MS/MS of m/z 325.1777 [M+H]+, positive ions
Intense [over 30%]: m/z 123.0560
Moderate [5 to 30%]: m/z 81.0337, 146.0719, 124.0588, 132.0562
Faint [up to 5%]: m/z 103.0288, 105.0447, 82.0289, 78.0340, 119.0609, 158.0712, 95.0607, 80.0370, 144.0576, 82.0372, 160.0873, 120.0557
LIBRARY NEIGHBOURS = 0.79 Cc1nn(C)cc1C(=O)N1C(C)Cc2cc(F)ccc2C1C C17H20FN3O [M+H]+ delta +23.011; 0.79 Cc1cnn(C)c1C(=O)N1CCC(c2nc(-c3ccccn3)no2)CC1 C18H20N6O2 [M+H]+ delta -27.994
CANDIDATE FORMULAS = C14H29FN2OS2 (-0.3 ppm), C9H22ClFN10 (+0.9 ppm), C17H20N6O (+1.7 ppm), C15H25N4O2P (-3.4 ppm), C16H25ClN4O (-3.9 ppm); 34 CHNOPSFCl formulas within 10 ppm
FORMULA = C17H20N6O
SMILES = Cc1cc(C(=O)N2CCCN(c3ncccc3C#N)CC2)n(C)n1
INSTRUMENT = Bruker timsTOF Pro 2
COLLISION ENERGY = 60 eV
CCS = 173.9
